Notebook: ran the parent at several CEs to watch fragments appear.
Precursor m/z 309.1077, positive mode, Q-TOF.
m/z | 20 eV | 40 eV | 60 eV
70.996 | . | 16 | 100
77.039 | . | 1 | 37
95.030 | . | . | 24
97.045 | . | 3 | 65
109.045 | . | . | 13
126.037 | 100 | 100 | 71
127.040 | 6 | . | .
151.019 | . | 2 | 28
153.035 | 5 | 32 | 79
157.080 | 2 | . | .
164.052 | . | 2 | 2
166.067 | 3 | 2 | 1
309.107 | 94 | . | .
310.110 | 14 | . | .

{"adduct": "[M+H]+", "fragments": "153.035 C8H6FO2+; 151.019 C8H4FO2+; 126.037 C6H8NS+; 109.045 C7H6F+; 97.045 C6H6F+; 95.030 C6H4F+", "formula": "C15H17FN2O2S", "smiles": "CCc1nc(CN(C)Cc2ccc(F)cc2C(=O)O)cs1"}
